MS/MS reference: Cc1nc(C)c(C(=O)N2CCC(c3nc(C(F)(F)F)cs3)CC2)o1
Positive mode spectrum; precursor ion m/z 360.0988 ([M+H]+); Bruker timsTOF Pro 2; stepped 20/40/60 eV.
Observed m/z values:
68.050 27 C4H6N+
82.066 49 C5H8N+
84.045 52 C4H6NO+
96.045 155 C5H6NO+
120.081 27
124.040 213 C6H6NO2+
137.108 25 C8H13N2+
192.009 32 C7H5F3NS+
206.025 54 C8H7F3NS+
220.041 85 C9H9F3NS+
235.052 31 C9H10F3N2S+
237.067 51 C9H12F3N2S+
263.047 146 C10H10F3N2OS+
332.104 36 C14H17F3N3OS+
360.100 999 C15H17F3N3O2S+
